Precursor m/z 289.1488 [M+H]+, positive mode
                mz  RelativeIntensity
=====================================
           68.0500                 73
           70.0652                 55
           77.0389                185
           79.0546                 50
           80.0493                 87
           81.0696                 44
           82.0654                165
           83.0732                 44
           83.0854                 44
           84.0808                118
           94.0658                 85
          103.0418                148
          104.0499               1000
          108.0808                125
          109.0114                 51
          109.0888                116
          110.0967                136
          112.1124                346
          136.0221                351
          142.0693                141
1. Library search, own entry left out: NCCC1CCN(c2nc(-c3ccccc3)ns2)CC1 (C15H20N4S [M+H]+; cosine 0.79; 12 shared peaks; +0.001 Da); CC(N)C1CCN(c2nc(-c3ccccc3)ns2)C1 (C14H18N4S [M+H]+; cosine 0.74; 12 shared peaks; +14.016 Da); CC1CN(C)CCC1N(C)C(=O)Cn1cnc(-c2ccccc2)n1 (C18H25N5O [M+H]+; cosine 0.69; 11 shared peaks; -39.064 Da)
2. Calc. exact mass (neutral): 288.1409
3. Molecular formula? C15H20N4S
4. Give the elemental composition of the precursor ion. C15H21N4S+
5. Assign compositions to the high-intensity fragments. 112.1124 C7H14N+; 110.0967 C7H12N+; 109.0888 C7H11N+; 108.0808 C7H10N+; 84.0808 C5H10N+; 82.0654 C5H8N+; 80.0493 C5H6N+; 77.0389 C6H5+
6. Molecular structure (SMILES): NCCC1CCCN(c2nc(-c3ccccc3)ns2)C1
7. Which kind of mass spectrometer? Bruker timsTOF Pro 2
8. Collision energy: 60 eV
9. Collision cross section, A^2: 164.8
